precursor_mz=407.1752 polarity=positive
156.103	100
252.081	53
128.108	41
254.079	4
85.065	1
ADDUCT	[M+H]+
FORMULA	C19H26N4O4S
PRECURSOR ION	C19H27N4O4S+
SMILES	CC(NC(=O)C(C)(C)C)C(=O)N1CCN(S(=O)(=O)c2ccc(C#N)cc2)CC1
INSTRUMENT	Bruker timsTOF Pro 2
COLLISION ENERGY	20 eV
CCS	196.6
